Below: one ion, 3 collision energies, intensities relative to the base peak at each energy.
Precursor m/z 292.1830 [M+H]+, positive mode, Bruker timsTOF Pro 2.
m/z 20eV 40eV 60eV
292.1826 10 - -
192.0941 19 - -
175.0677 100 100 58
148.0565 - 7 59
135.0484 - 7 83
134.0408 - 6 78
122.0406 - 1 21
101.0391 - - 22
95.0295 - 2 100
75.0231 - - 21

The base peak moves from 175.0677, C10H8FN2+, at the lowest energy to 95.0295, C6H4F+, at the highest.
- Formula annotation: C16H22FN3O
- Which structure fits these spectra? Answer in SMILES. CCC(CC)(CO)NCc1ccn(-c2cccc(F)c2)n1
